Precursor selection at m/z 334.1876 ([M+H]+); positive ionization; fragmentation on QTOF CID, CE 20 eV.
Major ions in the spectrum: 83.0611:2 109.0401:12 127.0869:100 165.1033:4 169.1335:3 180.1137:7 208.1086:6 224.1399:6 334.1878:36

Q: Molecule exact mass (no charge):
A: 333.1801
Q: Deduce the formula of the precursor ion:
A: C16H24N5O3+
Q: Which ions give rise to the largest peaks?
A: 180.1137 C9H14N3O+, 127.0869 C6H11N2O+, 109.0401 C5H5N2O+
Q: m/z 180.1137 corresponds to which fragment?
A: C9H14N3O+
Q: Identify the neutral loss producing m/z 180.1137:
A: C7H10N2O2
Q: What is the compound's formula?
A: C16H23N5O3
Q: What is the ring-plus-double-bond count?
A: 8
Q: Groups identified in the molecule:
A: amide, tertiary amine
Q: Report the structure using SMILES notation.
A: CC(C)C(NC(=O)c1cc(CN(C)C)on1)c1nc(C2CC2)no1
